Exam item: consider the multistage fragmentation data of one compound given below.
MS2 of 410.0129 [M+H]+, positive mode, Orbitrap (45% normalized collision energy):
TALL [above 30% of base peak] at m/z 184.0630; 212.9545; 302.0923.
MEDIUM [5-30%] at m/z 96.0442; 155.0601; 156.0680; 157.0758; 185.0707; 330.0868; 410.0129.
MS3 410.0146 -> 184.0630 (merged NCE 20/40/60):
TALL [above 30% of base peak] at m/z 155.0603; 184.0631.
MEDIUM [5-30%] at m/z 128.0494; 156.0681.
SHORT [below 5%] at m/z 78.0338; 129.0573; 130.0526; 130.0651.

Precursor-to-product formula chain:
C19H13BrN3O3+ -(C8H5BrNO2)-> C11H8N2O+
From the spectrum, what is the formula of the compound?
C19H12BrN3O3
SMILES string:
Brc1cc2c(cc1C=Nc1c(-c3ccco3)nc3ccccn13)OCO2
Q: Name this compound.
N-[(6-bromo-1,3-benzodioxol-5-yl)methylene]-N-[2-(2-furyl)imidazo[1,2-a]pyridin-3-yl]amine
